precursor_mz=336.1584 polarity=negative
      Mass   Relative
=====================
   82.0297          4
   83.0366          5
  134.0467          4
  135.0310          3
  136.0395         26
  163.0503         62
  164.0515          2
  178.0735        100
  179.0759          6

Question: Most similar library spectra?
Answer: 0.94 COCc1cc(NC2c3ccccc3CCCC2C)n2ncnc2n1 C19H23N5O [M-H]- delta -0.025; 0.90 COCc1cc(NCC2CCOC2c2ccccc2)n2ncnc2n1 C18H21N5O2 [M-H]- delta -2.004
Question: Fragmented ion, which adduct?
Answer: [M-H]-
Question: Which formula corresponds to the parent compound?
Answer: C17H19N7O
Question: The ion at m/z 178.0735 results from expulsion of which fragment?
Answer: C10H10N2
Question: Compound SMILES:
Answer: CCC(Nc1cc(COC)nc2ncnn12)c1nc2ccccc2[nH]1
Question: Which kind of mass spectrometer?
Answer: Bruker timsTOF Pro 2
Question: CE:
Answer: 40 eV
Question: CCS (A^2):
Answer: 186.5
